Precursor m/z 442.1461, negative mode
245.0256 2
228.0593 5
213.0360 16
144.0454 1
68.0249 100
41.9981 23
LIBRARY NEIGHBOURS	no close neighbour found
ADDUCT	[M-H]-
CANDIDATE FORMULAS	C23H21N7OS (+1.2 ppm), C18H28ClF2NO7 (+2.6 ppm), C20H27F2N3O2S2 (+4.7 ppm); 100 CHNOPSFCl formulas within 5 ppm
FORMULA	C23H21N7OS
FRAGMENTS	228.0593 C12H10N3S-, 68.0249 C2H2N3-, 41.9981 CNO-
DIAGNOSTIC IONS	41.9981 = cyanate
SMILES	Cc1nn(C)c2nc(-c3cccs3)cc(C(=O)NCc3ccccc3Cn3cncn3)c12
INSTRUMENT	Orbitrap ID-X
COLLISION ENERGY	NCE 60
